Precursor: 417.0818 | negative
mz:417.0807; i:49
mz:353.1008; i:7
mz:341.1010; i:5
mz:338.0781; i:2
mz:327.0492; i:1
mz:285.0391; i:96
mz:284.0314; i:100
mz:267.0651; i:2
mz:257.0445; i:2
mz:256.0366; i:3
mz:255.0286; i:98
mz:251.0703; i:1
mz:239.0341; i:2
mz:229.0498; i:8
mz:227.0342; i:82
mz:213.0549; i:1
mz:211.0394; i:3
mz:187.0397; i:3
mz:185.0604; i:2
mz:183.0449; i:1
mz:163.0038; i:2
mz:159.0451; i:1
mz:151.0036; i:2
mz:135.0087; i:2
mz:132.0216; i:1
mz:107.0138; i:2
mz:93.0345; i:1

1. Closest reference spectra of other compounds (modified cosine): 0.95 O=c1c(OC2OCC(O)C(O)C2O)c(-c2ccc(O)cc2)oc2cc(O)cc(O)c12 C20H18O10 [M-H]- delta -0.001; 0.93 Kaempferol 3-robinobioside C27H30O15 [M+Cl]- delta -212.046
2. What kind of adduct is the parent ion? [M-H]-
3. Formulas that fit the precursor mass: C11H15ClF4N8O3 (-0.2 ppm), C14H19FN6O4S2 (-0.6 ppm), C20H18O10 (-2.2 ppm); 135 CHNOPSFCl formulas within 5 ppm
4. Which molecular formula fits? C20H18O10
5. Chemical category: Flavonoids / Flavonoid glycosides
6. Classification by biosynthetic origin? Shikimates and Phenylpropanoids > Flavonoids
7. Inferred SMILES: c1(=O)c(OC2OC(CO)C(O)C2O)c(-c2ccc(O)cc2)oc2cc(O)cc(O)c12
8. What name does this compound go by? Juglanin
9. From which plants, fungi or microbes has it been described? Rosa gallica, Polygonum aviculare, Phlebodium decumanum, Rosa rugosa, among others
10. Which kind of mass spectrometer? Orbitrap ID-X
11. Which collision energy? stepped or merged NCE 20/30/60
